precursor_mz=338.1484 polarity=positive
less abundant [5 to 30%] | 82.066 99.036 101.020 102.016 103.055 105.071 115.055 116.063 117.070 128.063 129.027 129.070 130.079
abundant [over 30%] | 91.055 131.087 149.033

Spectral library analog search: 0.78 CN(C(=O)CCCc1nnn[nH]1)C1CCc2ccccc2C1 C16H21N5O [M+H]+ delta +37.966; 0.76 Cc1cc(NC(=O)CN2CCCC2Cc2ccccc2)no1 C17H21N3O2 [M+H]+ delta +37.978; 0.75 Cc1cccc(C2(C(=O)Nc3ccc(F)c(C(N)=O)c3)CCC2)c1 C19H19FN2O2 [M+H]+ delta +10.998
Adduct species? [M+H]+
Which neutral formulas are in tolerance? C14H28ClN3S2 (-0.6 ppm), C17H18F3N3O (+2.7 ppm), C9H17F2N9O3 (-3.3 ppm); 50 CHNOPSFCl formulas within 10 ppm
What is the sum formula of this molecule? C17H18F3N3O
Identify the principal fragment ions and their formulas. 149.033 C5H4F3N2+, 129.070 C10H9+, 117.070 C9H9+, 82.066 C5H8N+
Output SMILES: O=C(Cn1ccc(C(F)(F)F)n1)N1CCC(Cc2ccccc2)C1
What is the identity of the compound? 1-(3-benzylpyrrolidin-1-yl)-2-[3-(trifluoromethyl)-1H-pyrazol-1-yl]ethan-1-one
Instrument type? Bruker timsTOF Pro 2
Energy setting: 60 eV
CCS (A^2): 175.4
